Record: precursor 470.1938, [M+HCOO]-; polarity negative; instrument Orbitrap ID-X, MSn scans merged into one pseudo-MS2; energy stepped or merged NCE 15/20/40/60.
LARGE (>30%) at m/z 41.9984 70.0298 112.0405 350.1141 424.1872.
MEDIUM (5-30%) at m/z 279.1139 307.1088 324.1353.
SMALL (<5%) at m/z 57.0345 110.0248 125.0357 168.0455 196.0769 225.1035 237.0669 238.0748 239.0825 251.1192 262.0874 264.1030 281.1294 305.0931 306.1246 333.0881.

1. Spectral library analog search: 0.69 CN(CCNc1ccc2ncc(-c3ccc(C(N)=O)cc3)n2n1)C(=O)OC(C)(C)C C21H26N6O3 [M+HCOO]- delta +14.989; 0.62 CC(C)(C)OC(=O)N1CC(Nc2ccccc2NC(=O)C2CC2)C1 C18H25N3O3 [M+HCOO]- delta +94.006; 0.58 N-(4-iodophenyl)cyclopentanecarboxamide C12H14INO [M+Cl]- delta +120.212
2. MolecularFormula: C23H27N3O5
3. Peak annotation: 424.1872 C23H26N3O5-; 350.1141 C19H16N3O4-; 324.1353 C18H18N3O3-; 307.1088 C18H15N2O3-; 279.1139 C17H15N2O2-; 112.0405 C5H6NO2-; 70.0298 C3H4NO-; 41.9984 CNO-
4. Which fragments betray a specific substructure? 41.9984 = cyanate
5. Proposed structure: CC(C)(C)OC(=O)NCCCC#Cc1cccc2c1CN(C1CCC(=O)NC1=O)C2=O
